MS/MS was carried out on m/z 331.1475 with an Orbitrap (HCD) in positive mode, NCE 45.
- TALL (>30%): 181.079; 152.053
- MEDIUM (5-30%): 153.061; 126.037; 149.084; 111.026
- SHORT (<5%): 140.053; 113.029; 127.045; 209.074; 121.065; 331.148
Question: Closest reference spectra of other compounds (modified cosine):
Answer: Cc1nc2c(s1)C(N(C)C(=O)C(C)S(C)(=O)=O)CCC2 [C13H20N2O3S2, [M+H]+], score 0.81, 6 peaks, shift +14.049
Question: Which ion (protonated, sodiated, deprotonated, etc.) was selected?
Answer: [M+H]+
Question: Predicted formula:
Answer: C18H22N2O2S
Question: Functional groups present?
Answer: amide, benzene ring, thiazole
Question: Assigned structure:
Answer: Cc1cccc(OCC(=O)N(C)C2CCCc3nc(C)sc32)c1
